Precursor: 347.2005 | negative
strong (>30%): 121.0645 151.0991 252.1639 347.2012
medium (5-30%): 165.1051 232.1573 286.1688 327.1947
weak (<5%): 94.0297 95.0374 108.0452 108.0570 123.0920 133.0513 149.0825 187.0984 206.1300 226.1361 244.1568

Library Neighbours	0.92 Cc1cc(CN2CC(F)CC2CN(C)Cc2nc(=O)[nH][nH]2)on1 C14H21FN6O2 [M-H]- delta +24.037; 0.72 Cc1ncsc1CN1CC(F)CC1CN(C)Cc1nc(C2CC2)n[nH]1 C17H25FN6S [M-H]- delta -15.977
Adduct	[M-H]-
Candidate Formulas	C17H25FN6O (+1.1 ppm), C16H32N2O4S (-1.4 ppm), C17H33FN2S2 (+2.5 ppm); 29 CHNOPSFCl formulas within 10 ppm
Formula	C17H25FN6O
Fragments	286.1688 C15H20N5O-, 252.1639 C12H19FN5-, 151.0991 C7H11N4-
Groups	tertiary amine, pyrrolidine
Smiles	Cc1cc(CN2CC(F)CC2CN(C)Cc2nc(C3CC3)n[nH]2)on1
Instrument	Bruker timsTOF Pro 2
Collision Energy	20/40/60 eV combined
Ccs	182.1
